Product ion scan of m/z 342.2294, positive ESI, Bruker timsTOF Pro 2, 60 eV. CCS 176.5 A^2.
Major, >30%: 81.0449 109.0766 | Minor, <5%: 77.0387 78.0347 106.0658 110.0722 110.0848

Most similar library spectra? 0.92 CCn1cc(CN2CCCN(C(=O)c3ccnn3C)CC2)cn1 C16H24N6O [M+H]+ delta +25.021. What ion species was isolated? [M+H]+. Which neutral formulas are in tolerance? C19H27N5O (+1.7 ppm), C16H28FN5O2 (-1.7 ppm), C19H35NS2 (+3.0 ppm), C17H32N3O2P (-3.2 ppm), C19H32FNOS (+9.6 ppm); 18 CHNOPSFCl formulas within 10 ppm. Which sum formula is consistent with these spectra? C19H27N5O. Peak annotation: 109.0766 C6H9N2+, 106.0658 C7H8N+, 81.0449 C4H5N2+. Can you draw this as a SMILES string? CCn1cc(CN2CCCN(C(=O)CCc3ccncc3)CC2)cn1. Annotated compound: 1-{4-[(1-ethyl-1H-pyrazol-4-yl)methyl]-1,4-diazepan-1-yl}-3-(pyridin-4-yl)propan-1-one.
